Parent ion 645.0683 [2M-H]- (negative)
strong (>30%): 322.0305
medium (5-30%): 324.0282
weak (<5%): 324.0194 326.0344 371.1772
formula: C15H14ClNO3S
fragments: 322.0305 C15H13ClNO3S-
instrument: Bruker timsTOF Pro 2
collision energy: 20 eV
ccs: 240.7
